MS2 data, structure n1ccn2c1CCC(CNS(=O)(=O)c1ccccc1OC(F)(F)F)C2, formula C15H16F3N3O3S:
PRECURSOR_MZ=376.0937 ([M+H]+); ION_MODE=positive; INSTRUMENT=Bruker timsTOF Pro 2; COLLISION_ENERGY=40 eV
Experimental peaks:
#m/z	I	assignment
82.054	8	C4H6N2+
95.062	7
96.069	14	C5H8N2+
121.077	24
122.083	22	C7H10N2+
135.093	5
150.103	3
151.111	7
224.984	4	C7H4F3O3S+
376.095	100	C15H17F3N3O3S+
